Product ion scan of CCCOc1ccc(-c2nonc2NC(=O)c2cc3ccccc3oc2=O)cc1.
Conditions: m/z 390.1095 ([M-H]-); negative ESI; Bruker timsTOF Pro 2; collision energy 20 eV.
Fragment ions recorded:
Mass:
390.110 229.027 213.032 145.030 157.030 129.036 117.035 345.110 145.041
I:
1.00 0.58 0.29 0.05 0.04 0.04 0.03 0.03 0.02
ann:
[C21H16N3O5-] - [C11H5N2O3-] [C9H5O2-] [C10H5O2-] [C9H5O-] [C8H5O-] [C20H15N3O3-] [C8H5N2O-]
